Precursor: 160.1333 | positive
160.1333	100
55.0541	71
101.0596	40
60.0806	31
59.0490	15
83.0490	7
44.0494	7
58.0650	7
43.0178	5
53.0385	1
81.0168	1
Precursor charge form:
[M]+
Which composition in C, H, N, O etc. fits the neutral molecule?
C8H18NO2+
Peak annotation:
101.0596 C5H9O2+; 83.0490 C5H7O+; 60.0806 C3H10N+; 59.0490 C3H7O+; 58.0650 C3H8N+; 55.0541 C4H7+; 44.0494 C2H6N+; 43.0178 C2H3O+
Which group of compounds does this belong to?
Lipids and lipid-like molecules > Fatty Acyls
Which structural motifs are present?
carboxylic acid, quaternary ammonium
Any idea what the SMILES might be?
C[N+](C)(C)CCCCC(=O)O
Name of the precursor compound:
delta-Valerobetaine
MS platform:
Orbitrap ID-X, MSn scans merged into one pseudo-MS2
CE:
stepped or merged NCE 20/40/45/60
